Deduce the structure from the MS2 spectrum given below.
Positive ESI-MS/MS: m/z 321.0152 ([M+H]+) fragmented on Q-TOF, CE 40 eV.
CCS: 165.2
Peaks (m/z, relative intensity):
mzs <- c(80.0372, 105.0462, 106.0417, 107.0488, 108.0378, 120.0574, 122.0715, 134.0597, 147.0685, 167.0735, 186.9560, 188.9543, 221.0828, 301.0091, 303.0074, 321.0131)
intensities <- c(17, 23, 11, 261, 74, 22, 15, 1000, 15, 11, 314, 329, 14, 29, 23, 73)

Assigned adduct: [M+H]+. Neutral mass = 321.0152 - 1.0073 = 320.0079 Da.
Allowing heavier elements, C13H10BrFN4 fits at +2.0 ppm (RDBE 10).
Peak-by-peak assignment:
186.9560 C7H5BrF+, loss of C6H6N4
134.0597 C6H6N4+, loss of C7H5BrF
108.0378 C7H5F+, loss of C6H6BrN4
Structural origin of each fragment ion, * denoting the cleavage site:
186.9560 *Cc1cccc(Br)c1F
134.0597 *Nc1cnc2[nH]ncc2c1
108.0378 *Cc1cccc(*)c1F
Output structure Fc1c(Br)cccc1CNc1cnc2[nH]ncc2c1, formula C13H10BrFN4.
